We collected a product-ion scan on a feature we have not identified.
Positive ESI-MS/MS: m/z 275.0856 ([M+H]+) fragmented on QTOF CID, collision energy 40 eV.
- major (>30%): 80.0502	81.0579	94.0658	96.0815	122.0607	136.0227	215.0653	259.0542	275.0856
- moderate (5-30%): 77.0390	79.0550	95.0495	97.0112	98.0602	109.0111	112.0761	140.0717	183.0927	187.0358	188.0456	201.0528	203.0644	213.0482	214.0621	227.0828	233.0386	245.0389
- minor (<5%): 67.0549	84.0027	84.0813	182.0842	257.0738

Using [M+H]+, the arithmetic 275.0856 - 1.0073 gives 274.0783 Da for M.
Exam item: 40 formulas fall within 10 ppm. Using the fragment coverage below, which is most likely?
C11H15FN2O3S -1.5 ppm, 94%
C14H14N2O2S +2.6 ppm, 97%
C9H15ClN6S +5.8 ppm, 76%
C11H12F2N2O4 +6.6 ppm, 88%
C7H11FN8OS +8.3 ppm, 97%
Tie-break: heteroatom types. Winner C14H14N2O2S (+2.6 ppm, RDBE 9); runner-up C7H11FN8OS needs more element kinds.
Proposed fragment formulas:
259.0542 C13H11N2O2S+, loss of CH4
257.0738 C14H13N2OS+, loss of water (H2O)
245.0389 C12H9N2O2S+, loss of C2H6
233.0386 C11H9N2O2S+, loss of propene (C3H6)
215.0653 C12H11N2S+, loss of C2H4O2
213.0482 C12H9N2S+, loss of C2H6O2
203.0644 C11H11N2S+, loss of C3H4O2
109.0111 C6H5S+, loss of C8H10N2O2
84.0027 C4H4S+, loss of C10H11N2O2
The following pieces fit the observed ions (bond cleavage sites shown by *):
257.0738 *C(=O)c1cnc(C=Cc2cccs2)nc1C(C)C
245.0389 *C(*)c1nc(C=Cc2cccs2)ncc1C(=O)O
233.0386 *c1nc(C=Cc2cccs2)ncc1C(=O)O
109.0111 *C=Cc1cccs1
Best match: CC(C)c1nc(C=Cc2cccs2)ncc1C(=O)O [C14H14N2O2S]
